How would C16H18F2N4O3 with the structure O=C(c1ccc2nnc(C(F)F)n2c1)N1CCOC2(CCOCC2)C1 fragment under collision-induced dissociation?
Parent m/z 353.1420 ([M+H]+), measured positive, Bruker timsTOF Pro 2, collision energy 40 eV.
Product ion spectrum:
    m=97.065 h=6
    m=146.053 h=27
    m=150.047 h=8
    m=156.103 h=6
    m=170.054 h=28
    m=196.032 h=28
    m=198.048 h=98
    m=353.143 h=100
Collision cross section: 184.0
